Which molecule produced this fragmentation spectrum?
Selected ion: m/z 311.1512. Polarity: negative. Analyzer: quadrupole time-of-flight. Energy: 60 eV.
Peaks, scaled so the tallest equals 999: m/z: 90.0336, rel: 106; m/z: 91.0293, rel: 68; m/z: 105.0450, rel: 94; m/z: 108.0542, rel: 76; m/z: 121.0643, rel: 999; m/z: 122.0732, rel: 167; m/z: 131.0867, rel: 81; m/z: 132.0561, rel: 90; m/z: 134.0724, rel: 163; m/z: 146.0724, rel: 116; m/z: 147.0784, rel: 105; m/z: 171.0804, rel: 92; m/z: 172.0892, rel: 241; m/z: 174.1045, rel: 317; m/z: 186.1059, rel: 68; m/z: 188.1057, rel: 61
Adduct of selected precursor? [M-H]-. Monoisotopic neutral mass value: 312.1586. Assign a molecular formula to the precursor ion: C17H19N4O2-. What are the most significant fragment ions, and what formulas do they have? 174.1045 C10H12N3-; 172.0892 C10H10N3-; 134.0724 C7H8N3-; 122.0732 C6H8N3-; 121.0643 C8H9O-. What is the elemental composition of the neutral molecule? C17H20N4O2. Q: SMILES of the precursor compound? O=C(c1ccco1)N1CC(c2nc(C3CC3)n[nH]2)C(C2CC2)C1.
